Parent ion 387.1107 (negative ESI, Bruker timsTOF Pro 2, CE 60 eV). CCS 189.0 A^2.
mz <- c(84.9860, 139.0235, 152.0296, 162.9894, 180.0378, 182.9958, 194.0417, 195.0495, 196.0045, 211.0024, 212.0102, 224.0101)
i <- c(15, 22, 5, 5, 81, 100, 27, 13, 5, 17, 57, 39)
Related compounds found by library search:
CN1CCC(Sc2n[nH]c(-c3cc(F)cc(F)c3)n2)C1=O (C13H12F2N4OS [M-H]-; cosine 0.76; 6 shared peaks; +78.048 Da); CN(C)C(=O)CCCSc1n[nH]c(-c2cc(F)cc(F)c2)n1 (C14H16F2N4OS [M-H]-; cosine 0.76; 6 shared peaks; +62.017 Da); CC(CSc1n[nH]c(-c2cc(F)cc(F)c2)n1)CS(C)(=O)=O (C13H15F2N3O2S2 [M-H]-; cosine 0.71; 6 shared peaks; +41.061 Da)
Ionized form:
[M-H]-
Possible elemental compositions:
C14H22F2O10 (-0.3 ppm), C12H22ClF5N2O4 (-2.2 ppm), C19H18F2N4OS (+2.7 ppm), C18H20N4O4S (-6.6 ppm), C15H21ClN4O6 (+7.8 ppm); 158 CHNOPSFCl formulas within 10 ppm
Neutral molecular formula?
C19H18F2N4OS
Enter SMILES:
c1c(F)cc(F)cc1-c1nc(SCC(=O)NCCCc2ccccc2)n[nH]1
Title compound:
2-{[5-(3,5-difluorophenyl)-1H-1,2,4-triazol-3-yl]sulfanyl}-N-(3-phenylpropyl)acetamide
